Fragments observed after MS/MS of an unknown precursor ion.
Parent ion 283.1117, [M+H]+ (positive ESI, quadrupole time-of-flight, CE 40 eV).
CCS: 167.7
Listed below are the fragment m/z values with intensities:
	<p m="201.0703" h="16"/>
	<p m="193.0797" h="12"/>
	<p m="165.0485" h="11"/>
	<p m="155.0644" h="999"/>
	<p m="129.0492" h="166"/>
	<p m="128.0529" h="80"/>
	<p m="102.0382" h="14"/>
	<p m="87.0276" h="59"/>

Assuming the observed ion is [M+H]+, M is 283.1117 - 1.0073 = 282.1044 Da.
Entry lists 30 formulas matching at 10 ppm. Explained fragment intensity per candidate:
C10H19FN2O4S -1.9 ppm, 98%
C13H18N2O3S +2.2 ppm, 100%
C8H19ClN6OS +5.2 ppm, 98%
C7H19N6O2PS +5.8 ppm, 100%
C11H15FN6S -6.6 ppm, 100%
Fragment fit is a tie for C13H18N2O3S and C11H15FN6S. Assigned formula C13H18N2O3S (+2.2 ppm, RDBE 6).
Observed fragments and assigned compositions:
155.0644 C7H11N2S+, loss of C6H8O3
129.0492 C5H9N2S+, loss of C8H10O3
Possible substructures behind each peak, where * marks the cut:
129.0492 *Nc1nc(C)c(C)s1
Everything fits c1(C)sc(NC(=O)C(C)OC(=O)C2CCC2)nc1C, a C13H18N2O3S molecule.
Stereoisomers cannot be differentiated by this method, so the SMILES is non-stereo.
